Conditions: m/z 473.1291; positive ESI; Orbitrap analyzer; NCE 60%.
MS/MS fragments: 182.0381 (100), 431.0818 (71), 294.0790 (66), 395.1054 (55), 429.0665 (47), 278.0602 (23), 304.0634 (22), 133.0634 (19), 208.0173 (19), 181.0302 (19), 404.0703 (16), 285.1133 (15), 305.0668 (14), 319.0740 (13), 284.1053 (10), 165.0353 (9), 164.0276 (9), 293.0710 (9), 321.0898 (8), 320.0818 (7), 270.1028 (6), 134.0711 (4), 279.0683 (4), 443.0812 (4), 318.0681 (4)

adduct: [M+H]+
fragments: 431.0818 C24H17Cl2N4+; 429.0665 C24H15Cl2N4+; 395.1054 C24H16ClN4+; 321.0898 C18H14ClN4+; 319.0740 C18H12ClN4+; 304.0634 C18H11ClN3+; 285.1133 C18H13N4+; 284.1053 C18H12N4+
formula: C27H22Cl2N4
rdbe: 18
class: Organoheterocyclic compounds > Diazanaphthalenes > Benzodiazines
smiles: CC(C)N=c1cc2n(-c3ccc(Cl)cc3)c3ccccc3nc-2cc1Nc1ccc(Cl)cc1
name: clofazimine
